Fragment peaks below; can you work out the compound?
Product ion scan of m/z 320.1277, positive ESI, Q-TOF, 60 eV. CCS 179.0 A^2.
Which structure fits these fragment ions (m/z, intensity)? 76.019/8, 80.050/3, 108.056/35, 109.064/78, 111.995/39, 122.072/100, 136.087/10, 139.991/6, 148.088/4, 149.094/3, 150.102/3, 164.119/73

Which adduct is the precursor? [M+H]+
Deduce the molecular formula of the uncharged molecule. C15H18ClN5O
Q: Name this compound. 5-chloro-N-(2-{5H,6H,7H,8H,9H-[1,2,4]triazolo[4,3-a]azepin-3-yl}ethyl)pyridine-3-carboxamide
Give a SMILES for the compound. O=C(NCCc1nnc2n1CCCCC2)c1cncc(Cl)c1
